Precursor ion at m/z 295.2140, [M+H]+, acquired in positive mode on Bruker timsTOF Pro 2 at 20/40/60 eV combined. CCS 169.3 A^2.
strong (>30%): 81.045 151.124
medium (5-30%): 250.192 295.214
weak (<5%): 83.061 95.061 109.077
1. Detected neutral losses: CH3NO (formamide (or NH3 + CO)) to 250.192
2. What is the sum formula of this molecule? C15H26N4O2
3. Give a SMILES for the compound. CCC(CC)n1ccc(CN2CCOC(C)C2C(N)=O)n1
